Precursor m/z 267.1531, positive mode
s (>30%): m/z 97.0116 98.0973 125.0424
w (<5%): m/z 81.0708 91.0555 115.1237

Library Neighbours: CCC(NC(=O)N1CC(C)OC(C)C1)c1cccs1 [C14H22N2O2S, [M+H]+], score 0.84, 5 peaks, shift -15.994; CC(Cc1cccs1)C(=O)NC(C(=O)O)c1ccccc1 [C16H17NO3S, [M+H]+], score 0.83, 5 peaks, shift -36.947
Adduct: [M+H]+
Formula: C14H22N2OS
Precursor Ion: C14H23N2OS+
Smiles: CC(Cc1cccs1)C(=O)N1CCC(N)CC1C
Instrument: Bruker timsTOF Pro 2
Collision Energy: 40 eV
Ccs: 158.2
